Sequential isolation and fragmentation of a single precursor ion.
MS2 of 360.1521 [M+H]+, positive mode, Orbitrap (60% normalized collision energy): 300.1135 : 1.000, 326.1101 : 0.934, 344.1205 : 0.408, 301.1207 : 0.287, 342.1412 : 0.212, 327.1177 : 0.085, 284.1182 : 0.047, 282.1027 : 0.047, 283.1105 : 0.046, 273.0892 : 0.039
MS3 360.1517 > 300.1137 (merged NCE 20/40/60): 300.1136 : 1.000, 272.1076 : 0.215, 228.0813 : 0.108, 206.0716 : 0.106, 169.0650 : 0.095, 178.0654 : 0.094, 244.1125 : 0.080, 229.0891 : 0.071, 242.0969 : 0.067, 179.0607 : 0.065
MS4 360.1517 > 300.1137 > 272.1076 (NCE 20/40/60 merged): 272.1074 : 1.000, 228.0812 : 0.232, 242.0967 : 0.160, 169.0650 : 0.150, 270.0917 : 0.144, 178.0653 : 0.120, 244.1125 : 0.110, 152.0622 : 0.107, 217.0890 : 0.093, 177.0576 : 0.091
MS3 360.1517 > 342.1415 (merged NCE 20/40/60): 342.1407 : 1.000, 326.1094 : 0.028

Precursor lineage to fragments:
C20H19BN3O3+ -(CH5BO2)-> C19H14N3O+ -(N2)-> C19H14NO+
C20H19BN3O3+ -(H2O)-> C20H17BN3O2+
formula	C20H18BN3O3
smiles	C1CCc2c1c(-c1cccc(B(O)O)c1OC)nc1ccc3[nH]ncc3c21
